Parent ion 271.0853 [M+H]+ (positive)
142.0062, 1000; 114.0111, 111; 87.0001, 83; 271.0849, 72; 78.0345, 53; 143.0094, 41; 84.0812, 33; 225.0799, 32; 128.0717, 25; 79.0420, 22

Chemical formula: C12H15ClN2O3
Mass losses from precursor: CH2O2 (formic acid (or H2O + CO)) to 225.0799
Output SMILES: Cn1cc(Cl)cc1C(=O)N1CCC(C)(C(=O)O)C1
MS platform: Bruker timsTOF Pro 2
Energy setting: stepped 20/40/60 eV
Collision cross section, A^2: 157.6
